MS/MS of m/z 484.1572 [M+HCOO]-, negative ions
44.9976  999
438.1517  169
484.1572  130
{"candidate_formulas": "C17H25ClF3N5O3 (-1.8 ppm), C20H29N3O4S2 (-2.2 ppm), C17H30ClF4NO3S (+4.3 ppm); 97 CHNOPSFCl formulas within 5 ppm", "formula": "C20H29N3O4S2", "rdbe": "8", "smiles": "O=C(NC1CCCC1)C1CCN(S(=O)(=O)c2cc(C(=O)N3CCCC3)cs2)CC1", "name": "N-CYCLOPENTYL-1-{[4-(PYRROLIDINE-1-CARBONYL)THIOPHEN-2-YL]SULFONYL}PIPERIDINE-4-CARBOXAMIDE", "instrument": "Orbitrap ID-X", "collision_energy": "15% (normalized)"}
